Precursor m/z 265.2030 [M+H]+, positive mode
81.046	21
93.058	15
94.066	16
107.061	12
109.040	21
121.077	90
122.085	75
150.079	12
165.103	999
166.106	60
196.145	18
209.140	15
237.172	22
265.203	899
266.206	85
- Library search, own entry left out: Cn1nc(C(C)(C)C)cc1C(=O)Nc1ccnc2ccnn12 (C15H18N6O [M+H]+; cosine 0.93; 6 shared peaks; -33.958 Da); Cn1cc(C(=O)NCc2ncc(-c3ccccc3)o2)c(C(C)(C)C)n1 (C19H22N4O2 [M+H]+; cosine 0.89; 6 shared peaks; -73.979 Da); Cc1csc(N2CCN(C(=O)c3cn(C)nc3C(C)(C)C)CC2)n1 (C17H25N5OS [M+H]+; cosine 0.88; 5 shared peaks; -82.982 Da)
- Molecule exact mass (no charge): 264.1950
- Which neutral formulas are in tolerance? C11H25FN4O2 (-1.6 ppm), C14H24N4O (+2.7 ppm), C12H29N2O2P (-3.6 ppm), C13H29ClN2O (-4.2 ppm), C7H21FN10 (+8.5 ppm); 6 CHNOPSFCl formulas within 10 ppm
- Formula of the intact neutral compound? C14H24N4O
- Functional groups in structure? amide, secondary amine, pyrrolidine, pyrazole
- Which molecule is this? 3-tert-butyl-N,1-dimethyl-N-(pyrrolidin-3-yl)-1H-pyrazole-5-carboxamide
- Assigned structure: CN(C(=O)c1cc(C(C)(C)C)nn1C)C1CCNC1
- Which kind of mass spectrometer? Bruker timsTOF Pro 2
- Energy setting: stepped 20/40/60 eV
- Collision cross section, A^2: 176.7
